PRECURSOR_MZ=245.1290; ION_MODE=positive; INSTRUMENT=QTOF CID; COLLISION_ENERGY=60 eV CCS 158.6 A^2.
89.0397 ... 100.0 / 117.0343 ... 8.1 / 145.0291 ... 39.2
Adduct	[M+H]+
Formula	C14H16N2O2
Groups	amide; secondary amine; benzene ring; piperazine; furan
Smiles	CC1CN(C(=O)c2coc3ccccc23)CCN1
